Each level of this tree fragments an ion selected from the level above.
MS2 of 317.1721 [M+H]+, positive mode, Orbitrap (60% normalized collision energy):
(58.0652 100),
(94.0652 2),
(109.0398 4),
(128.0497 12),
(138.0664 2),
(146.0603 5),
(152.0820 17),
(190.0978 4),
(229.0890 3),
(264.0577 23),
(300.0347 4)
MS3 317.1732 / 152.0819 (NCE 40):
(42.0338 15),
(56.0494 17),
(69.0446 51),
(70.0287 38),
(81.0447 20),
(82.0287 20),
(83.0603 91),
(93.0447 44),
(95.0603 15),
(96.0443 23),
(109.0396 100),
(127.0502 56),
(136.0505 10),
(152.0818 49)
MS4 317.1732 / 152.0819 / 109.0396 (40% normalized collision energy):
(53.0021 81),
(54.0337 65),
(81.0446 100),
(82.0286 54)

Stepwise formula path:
C15H21N6O2+, minus C8H11N3O gives C7H10N3O+, minus C2H5N gives C5H5N2O+
Question: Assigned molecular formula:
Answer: C15H20N6O2
Question: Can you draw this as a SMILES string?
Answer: COc1ccnc(N2CC3CN(Cc4nc(C)no4)CC3C2)n1
